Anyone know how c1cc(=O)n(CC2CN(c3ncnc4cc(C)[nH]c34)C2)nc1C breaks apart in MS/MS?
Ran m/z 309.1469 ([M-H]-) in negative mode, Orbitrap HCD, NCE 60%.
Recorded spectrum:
# M/Z, Relative
105.045, 3
109.040, 25
130.040, 4
132.056, 22
147.067, 6
157.051, 18
159.067, 100
199.098, 2
